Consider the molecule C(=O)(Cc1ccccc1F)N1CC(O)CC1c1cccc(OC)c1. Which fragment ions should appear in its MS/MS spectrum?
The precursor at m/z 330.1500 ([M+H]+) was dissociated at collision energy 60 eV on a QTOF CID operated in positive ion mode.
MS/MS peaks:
83.0294	102
91.0548	40
109.0453	999
115.0545	193
116.0622	223
127.0547	302
129.0696	40
144.0578	554
Ion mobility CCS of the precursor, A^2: 175.0
